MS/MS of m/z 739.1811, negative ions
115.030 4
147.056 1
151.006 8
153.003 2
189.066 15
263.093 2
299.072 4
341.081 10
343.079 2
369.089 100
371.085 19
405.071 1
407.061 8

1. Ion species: [2M-H]-
2. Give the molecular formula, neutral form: C17H15ClN6O2
3. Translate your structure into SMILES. CC(=O)Nc1cc(NC(=O)c2ccc(-n3cnnn3)cc2Cl)ccc1C
4. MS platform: Bruker timsTOF Pro 2
5. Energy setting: 20/40/60 eV combined
6. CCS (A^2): 257.9
